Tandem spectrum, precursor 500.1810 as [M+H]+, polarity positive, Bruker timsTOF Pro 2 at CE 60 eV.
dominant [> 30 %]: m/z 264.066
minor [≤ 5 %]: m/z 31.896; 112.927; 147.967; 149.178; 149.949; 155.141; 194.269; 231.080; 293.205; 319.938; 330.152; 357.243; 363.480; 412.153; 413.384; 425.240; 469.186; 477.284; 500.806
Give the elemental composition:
C28H25N3O6
Looking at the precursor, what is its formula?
C28H26N3O6+
What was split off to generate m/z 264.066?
C12H16N2O3
IHD?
18
Report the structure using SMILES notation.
CCN(CC(=O)Nc1ccc2c(c1)OCCO2)C(=O)c1ccc2c(c1)C(=O)N(Cc1ccccc1)C2=O
